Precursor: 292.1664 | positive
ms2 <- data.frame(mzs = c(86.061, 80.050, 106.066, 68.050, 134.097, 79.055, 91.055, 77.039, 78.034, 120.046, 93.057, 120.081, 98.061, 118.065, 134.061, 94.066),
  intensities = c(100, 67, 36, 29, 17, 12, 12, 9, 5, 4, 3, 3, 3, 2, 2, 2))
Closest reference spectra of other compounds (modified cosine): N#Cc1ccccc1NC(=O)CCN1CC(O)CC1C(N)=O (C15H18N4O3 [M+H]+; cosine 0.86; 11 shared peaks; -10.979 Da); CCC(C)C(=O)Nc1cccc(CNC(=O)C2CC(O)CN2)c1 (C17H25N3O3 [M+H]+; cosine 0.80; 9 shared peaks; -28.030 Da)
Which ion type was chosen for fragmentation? [M+H]+
State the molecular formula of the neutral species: C15H21N3O3
Which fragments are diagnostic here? 77.039 = phenyl
Structure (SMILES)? N(CC)(C(=O)CN1CC(O)CC1C(N)=O)c1ccccc1
Instrument: Bruker timsTOF Pro 2
CE: 60 eV
CCS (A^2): 170.2
